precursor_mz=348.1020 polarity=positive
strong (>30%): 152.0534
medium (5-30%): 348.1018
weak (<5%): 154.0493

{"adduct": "[M+H]+", "neutral_mass": "347.0940", "candidate_formulas": "C8H17Cl2F2N9 (-1.4 ppm), C16H17N3O4S (+2.2 ppm), C16H14FN3O5 (+8.6 ppm), C12H21Cl2F2N3O2 (-9.1 ppm); 86 CHNOPSFCl formulas within 10 ppm", "formula": "C16H17N3O4S", "smiles": "CN(Cc1nc2c(s1)CCCC2)C(=O)c1ccc(O)c([N+](=O)[O-])c1", "name": "4-hydroxy-N-methyl-3-nitro-N-[(4,5,6,7-tetrahydro-1,3-benzothiazol-2-yl)methyl]benzamide", "instrument": "Bruker timsTOF Pro 2", "collision_energy": "20 eV", "ccs": "183.8"}
